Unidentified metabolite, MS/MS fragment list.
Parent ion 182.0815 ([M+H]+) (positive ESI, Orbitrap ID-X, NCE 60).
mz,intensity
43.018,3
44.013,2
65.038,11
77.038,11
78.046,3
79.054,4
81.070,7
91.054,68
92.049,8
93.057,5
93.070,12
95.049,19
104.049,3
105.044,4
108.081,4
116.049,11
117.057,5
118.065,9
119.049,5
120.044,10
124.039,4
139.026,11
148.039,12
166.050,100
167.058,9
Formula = C9H11NO3
Smiles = CC(C)c1cc(C(=O)O)cc(=O)[nH]1
